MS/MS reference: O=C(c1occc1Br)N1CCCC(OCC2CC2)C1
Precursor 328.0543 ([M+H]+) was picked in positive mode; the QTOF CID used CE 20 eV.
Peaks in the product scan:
172.9235:200 [C5H2BrO2+] 255.9971:378 [C10H11BrNO2+] 274.0078:999 [C10H13BrNO3+] 328.0548:144 [C14H19BrNO3+]
Collision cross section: 161.6
